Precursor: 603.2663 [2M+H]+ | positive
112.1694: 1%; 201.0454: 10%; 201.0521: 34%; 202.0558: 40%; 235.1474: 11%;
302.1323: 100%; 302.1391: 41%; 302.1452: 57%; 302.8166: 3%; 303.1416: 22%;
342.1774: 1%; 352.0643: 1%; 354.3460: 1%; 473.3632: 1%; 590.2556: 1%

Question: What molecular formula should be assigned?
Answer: C15H18F3NO2
Question: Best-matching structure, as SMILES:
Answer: O=C(c1ccc(CCC(F)(F)F)cc1)N1CCC(CO)C1
Question: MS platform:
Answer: Bruker timsTOF Pro 2
Question: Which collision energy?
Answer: 40 eV
Question: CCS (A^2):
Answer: 231.6
